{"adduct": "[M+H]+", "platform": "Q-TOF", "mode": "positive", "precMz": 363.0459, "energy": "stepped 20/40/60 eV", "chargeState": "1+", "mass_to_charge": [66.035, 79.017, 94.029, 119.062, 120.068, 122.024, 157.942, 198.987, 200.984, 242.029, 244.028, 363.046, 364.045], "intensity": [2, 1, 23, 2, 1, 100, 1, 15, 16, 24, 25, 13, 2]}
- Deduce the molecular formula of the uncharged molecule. C15H15BrN4O2
- What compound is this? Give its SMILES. O=C(c1ccc(O)nc1)N1CCN(c2ccc(Br)cn2)CC1
